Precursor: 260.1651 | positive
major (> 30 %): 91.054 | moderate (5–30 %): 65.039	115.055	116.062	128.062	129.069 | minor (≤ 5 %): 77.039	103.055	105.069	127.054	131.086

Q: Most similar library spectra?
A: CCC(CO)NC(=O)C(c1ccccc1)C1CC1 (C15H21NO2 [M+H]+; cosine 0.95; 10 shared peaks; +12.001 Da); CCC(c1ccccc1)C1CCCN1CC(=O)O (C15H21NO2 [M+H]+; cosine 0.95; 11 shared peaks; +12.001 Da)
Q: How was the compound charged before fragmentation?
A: [M+H]+
Q: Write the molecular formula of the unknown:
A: C16H21NO2
Q: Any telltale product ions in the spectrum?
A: 91.054 = benzyl/tropylium; 77.039 = phenyl
Q: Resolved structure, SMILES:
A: CN(CC1CC1c1ccccc1)C1CC(C(=O)O)C1
Q: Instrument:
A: Bruker timsTOF Pro 2
Q: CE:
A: 60 eV
Q: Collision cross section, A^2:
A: 162.6
